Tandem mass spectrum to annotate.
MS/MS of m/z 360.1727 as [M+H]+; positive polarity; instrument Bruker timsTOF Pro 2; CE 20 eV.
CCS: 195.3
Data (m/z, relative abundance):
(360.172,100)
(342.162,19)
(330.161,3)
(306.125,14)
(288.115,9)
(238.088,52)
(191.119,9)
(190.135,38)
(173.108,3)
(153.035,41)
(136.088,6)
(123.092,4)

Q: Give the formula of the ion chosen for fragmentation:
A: C19H23FN3O3+
Q: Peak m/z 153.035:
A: C8H6FO2+
Q: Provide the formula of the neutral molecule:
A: C19H22FN3O3
Q: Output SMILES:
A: O=C(NC1CCOC1c1cnn(CC2CC2)c1)c1ccc(CO)c(F)c1
